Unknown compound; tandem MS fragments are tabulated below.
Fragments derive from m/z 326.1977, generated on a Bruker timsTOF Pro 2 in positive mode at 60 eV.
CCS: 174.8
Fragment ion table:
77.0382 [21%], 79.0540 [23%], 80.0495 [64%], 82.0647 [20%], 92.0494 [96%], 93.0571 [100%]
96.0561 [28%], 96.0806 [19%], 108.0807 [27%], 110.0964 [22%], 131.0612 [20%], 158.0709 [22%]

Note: [M+H]+ assumed; M = 326.1977 - 1.0073 = 325.1904 Da.
Within 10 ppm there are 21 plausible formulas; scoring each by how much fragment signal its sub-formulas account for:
C18H23N5O +0.5 ppm, 100%
C15H24FN5O2 -3.0 ppm, 95%
C16H28N3O2P -4.6 ppm, 95%
Top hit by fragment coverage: C18H23N5O [+0.5 ppm, RDBE 10]
Interpretation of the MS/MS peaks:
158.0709 C9H8N3+, loss of C9H16N2O
110.0964 C7H12N+, loss of C11H12N4O
108.0807 C7H10N+, loss of C11H14N4O
96.0561 C4H6N3+, loss of C14H18N2O
93.0571 C6H7N+, loss of C12H17N4O
92.0494 C6H6N+, loss of C12H18N4O
80.0495 C5H6N+, loss of C13H18N4O
79.0540 C6H7+, loss of C12H17N5O
77.0382 C6H5+, loss of C12H19N5O
What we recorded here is (1R,2S)-2-(piperidin-4-yl)-N-{1-[(pyridin-4-yl)methyl]-1H-pyrazol-4-yl}cyclopropane-1-carboxamide, with formula C18H23N5O and SMILES c1nn(Cc2ccncc2)cc1NC(=O)C1CC1C1CCNCC1.
